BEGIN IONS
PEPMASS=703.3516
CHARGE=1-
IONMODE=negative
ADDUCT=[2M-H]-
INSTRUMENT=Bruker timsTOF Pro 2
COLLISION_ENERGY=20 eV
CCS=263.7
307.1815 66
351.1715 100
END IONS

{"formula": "C21H24N2O3", "fragments": "351.1715 C21H23N2O3-, 307.1815 C20H23N2O-", "smiles": "O=C(NC(C(=O)O)c1ccccc1)C1CCCN(Cc2ccccc2)C1"}
